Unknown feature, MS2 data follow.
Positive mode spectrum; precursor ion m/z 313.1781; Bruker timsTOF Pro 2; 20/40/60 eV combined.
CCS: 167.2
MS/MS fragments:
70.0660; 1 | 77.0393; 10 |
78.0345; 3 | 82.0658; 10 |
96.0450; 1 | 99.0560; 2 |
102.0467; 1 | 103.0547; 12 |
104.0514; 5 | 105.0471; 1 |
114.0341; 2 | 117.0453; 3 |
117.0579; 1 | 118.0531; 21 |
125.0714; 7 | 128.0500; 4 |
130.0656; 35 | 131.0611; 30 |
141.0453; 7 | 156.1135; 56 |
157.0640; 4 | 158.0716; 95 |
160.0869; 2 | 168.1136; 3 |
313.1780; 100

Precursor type [M+H]+; M(neutral) = 313.1781 - 1.0073 = 312.1708 Da.
10 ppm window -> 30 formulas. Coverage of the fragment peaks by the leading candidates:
C13H21FN6O2 -0.6 ppm, 61%
C14H25N4O2P -2.2 ppm, 62%
C16H20N6O +3.1 ppm, 94%
C13H24N6OS -7.7 ppm, 59%
Best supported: C16H20N6O, mass error +3.1 ppm, RDBE 10.
Fragment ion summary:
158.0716 C9H8N3+, loss of C7H13N3O
156.1135 C7H14N3O+, loss of C9H7N3
141.0453 C9H5N2+, loss of C7H16N4O
125.0714 C6H9N2O+, loss of C10H12N4
118.0531 C7H6N2+, loss of C9H15N4O
117.0453 C7H5N2+, loss of C9H16N4O
104.0514 C7H6N+, loss of C9H15N5O
82.0658 C5H8N+, loss of C11H13N5O
77.0393 C6H5+, loss of C10H16N6O
Fragment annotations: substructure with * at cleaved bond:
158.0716 *Cc1c[nH]nc1-c1cccnc1
156.1135 *N1CCC2C(C1)NC(=O)N2C
Structure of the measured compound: (3aR,7aS)-1-methyl-5-{[3-(pyridin-3-yl)-1H-pyrazol-4-yl]methyl}-octahydro-1H-imidazo[4,5-c]pyridin-2-one, C16H20N6O, CN1C(=O)NC2CN(Cc3c[nH]nc3-c3cccnc3)CCC21.
